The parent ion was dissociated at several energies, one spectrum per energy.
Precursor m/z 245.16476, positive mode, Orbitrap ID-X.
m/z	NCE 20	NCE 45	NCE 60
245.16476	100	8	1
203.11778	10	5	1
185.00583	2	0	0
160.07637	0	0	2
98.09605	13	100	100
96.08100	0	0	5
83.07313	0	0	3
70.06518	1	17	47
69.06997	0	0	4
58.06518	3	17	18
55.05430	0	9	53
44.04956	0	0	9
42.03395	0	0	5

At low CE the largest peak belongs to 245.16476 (C15H21N2O+); by high CE, 98.09605 (C6H12N+) is largest.
Adduct	[M+H]+
Fragments	203.11778 C12H15N2O+, 98.09605 C6H12N+, 70.06518 C4H8N+, 58.06518 C3H8N+, 55.05430 C4H7+
Formula	C15H20N2O
Class	Lupin alkaloids
Smiles	C=CCCN1CC2CC(C1)c1cccc(=O)n1C2
Name	Rhombifoline
